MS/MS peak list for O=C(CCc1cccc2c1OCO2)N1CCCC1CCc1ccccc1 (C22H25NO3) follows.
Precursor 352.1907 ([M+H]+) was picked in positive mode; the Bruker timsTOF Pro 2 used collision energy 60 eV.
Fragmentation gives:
strong (>30%): 91.0548 [C7H7+] 135.0447 [C8H7O2+]
medium (5-30%): 77.0389 [C6H5+] 79.0546 [C6H7+] 105.0341 [C7H5O+] 115.0547 [C9H7+] 117.0705 [C9H9+] 149.0603 [C9H9O2+]
